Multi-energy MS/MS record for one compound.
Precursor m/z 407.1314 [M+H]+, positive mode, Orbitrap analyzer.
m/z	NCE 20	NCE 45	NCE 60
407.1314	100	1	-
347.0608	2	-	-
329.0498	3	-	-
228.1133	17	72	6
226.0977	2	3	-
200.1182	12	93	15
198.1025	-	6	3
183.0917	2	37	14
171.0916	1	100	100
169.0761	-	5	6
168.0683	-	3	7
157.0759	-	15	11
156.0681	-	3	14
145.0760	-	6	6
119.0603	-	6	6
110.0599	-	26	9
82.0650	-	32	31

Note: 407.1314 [C22H17F2N4O2+] is the top peak at low CE, replaced by 171.0916 [C11H11N2+] once the energy is high.
Fragments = 228.1133 C13H14N3O+; 200.1182 C12H14N3+; 183.0917 C12H11N2+; 171.0916 C11H11N2+; 157.0759 C10H9N2+; 156.0681 C10H8N2+; 110.0599 C6H8NO+; 82.0650 C5H8N+
Formula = C22H16F2N4O2
Smiles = C#Cc1cc(F)c(NC(=O)C(=O)N2CC=C(c3c[nH]c4ncccc34)CC2)c(F)c1
